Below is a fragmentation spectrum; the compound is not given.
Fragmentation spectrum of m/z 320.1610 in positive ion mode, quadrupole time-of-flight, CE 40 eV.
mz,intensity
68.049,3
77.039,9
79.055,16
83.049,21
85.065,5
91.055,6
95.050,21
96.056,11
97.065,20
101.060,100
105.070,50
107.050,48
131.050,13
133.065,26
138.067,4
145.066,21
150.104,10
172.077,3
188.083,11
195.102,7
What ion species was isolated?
[M+H]+
Empirical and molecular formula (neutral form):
C16H21N3O4
Which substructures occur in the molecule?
alcohol; benzene ring
Assigned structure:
OCc1cccc(OCc2cn(CC3(O)CCCOC3)nn2)c1
